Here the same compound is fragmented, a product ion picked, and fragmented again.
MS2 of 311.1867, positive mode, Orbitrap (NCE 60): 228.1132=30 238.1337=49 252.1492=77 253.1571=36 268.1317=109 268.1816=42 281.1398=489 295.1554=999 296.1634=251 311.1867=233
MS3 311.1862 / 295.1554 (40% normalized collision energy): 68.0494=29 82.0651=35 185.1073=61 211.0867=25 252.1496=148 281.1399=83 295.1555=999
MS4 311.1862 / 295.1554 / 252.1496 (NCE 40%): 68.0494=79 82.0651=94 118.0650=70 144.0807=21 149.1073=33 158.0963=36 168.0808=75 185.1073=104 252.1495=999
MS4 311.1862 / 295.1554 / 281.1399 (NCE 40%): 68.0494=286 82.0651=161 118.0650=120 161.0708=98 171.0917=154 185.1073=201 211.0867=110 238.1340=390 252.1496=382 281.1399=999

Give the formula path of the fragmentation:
C18H23N4O+, minus CH4 gives C17H19N4O+, minus CHNO gives C16H18N3+
C18H23N4O+, minus CH4 gives C17H19N4O+, minus CH2 gives C16H17N4O+
1. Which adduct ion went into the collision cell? [M+H]+
2. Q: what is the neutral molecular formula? C18H22N4O
3. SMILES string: CC(C)(C)c1cc(Nc2ccc(C(N)=O)cc2)nc(C2CC2)n1
